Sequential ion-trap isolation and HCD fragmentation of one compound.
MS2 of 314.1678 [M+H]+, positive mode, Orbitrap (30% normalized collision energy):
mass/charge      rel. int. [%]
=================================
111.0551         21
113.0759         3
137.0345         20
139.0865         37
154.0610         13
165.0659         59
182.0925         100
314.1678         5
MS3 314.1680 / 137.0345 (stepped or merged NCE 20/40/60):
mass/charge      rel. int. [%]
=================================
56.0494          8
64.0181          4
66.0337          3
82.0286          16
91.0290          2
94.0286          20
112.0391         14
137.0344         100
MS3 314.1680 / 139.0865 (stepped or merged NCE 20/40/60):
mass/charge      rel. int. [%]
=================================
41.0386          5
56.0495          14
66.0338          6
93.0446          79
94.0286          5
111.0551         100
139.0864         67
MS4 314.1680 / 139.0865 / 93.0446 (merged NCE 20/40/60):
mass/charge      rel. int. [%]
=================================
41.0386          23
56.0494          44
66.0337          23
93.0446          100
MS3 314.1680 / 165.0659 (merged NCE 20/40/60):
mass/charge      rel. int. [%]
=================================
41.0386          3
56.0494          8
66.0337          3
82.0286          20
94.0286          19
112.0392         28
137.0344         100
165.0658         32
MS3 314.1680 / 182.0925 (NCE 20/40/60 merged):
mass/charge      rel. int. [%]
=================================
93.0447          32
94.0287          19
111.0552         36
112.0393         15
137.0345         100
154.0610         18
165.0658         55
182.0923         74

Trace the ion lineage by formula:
C15H22F2N3O2+, minus C9H17F2N gives C6H5N2O2+
C15H22F2N3O2+, minus C8H11F2NO gives C7H11N2O+, minus C2H6O gives C5H5N2+
C15H22F2N3O2+, minus C7H13F2N gives C8H9N2O2+
C15H22F2N3O2+, minus C7H10F2 gives C8H12N3O2+
Which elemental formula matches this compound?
C15H21F2N3O2
Best-matching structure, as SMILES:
CCOc1cccc(NC(=O)NC2(C)CCC(F)(F)CC2)n1
